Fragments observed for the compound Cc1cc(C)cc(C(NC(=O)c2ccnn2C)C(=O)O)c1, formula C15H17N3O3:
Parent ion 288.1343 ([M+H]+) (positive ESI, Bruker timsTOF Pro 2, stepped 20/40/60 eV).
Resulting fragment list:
83.061 11
91.055 7
105.071 9
109.040 18
119.086 9
126.067 8
133.066 10
160.076 26
163.076 6
242.130 57
244.145 10
288.135 100
